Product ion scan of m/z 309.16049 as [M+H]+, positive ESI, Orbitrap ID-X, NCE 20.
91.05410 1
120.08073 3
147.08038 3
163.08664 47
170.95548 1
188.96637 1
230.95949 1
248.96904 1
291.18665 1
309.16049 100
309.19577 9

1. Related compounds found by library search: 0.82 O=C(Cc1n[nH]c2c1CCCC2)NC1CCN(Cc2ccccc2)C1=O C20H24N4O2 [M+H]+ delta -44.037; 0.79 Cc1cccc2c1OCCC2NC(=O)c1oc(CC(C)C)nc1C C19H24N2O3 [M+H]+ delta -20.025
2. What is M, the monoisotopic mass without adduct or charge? 308.1525
3. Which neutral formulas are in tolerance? C11H22ClFN6O (+1.5 ppm), C10H22FN6O2P (+2.0 ppm), C19H20N2O2 (+2.4 ppm), C17H25O3P (-3.0 ppm), C9H18F2N8O2 (+3.7 ppm); 14 CHNOPSFCl formulas within 5 ppm
4. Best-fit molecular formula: C19H20N2O2
5. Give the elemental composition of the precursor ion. C19H21N2O2+
6. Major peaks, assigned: 163.08664 C9H11N2O+
7. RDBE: 11
8. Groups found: amide, lactam, benzene ring
9. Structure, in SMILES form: O=C(CCCc1ccccc1)Nc1ccc2c(c1)C(=O)NCC2
